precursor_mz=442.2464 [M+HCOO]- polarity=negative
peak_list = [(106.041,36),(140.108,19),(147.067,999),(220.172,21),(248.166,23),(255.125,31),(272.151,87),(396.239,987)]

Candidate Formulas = C22H31N5O2 (+1.1 ppm), C20H36N3O3P (-3.1 ppm), C19H35N5O2S (-7.4 ppm); 34 CHNOPSFCl formulas within 10 ppm
Formula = C22H31N5O2
Neutral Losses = CH2O2 (formic acid from the adduct) to 396.239
Smiles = Cc1n[nH]c2ncc(NC(=O)C3CCC(NC(=O)CC4CCCCC4)CC3)cc12
Instrument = Bruker timsTOF Pro 2
Collision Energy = 40 eV
Ccs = 215.8
